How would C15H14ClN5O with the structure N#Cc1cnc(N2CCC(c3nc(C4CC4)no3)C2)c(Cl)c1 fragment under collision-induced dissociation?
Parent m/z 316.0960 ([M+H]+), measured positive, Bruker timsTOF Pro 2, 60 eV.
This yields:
236.0943 684
181.0649 639
109.9804 999
103.0294 915
Collision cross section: 171.8
